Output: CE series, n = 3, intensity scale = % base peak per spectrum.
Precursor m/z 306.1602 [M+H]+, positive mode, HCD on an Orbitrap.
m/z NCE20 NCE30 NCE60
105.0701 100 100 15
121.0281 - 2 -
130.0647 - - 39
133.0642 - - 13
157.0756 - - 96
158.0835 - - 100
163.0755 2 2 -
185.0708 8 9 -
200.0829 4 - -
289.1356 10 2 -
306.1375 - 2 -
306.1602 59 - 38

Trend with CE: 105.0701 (C8H9+) dominant early, 158.0835 (C10H10N2+) dominant late.
Fragments: 158.0835 C10H10N2+; 157.0756 C10H9N2+; 133.0642 C9H9O+; 130.0647 C9H8N+; 105.0701 C8H9+
Formula: C19H19N3O
Smiles: Cc1ccc(C)c(C(=O)NCc2ccc(-n3ccnc3)cc2)c1
Name: N-{[4-(1H-IMIDAZOL-1-YL)PHENYL]METHYL}-2,5-DIMETHYLBENZAMIDE
